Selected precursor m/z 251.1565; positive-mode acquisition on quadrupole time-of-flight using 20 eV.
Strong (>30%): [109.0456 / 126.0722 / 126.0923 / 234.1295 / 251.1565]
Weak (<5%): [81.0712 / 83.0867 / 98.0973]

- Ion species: [M+H]+
- What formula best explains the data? C14H19FN2O
- Give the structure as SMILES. C1CC(N)CC(C(=O)NCc2cccc(F)c2)C1
